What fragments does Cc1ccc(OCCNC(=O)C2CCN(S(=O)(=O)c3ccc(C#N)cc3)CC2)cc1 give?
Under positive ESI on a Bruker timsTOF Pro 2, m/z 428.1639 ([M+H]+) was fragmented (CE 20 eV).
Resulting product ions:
320.1073 -- 100
428.1648 -- 46
152.1079 -- 11
249.0698 -- 8
322.1055 -- 6
410.1531 -- 3
277.0640 -- 2
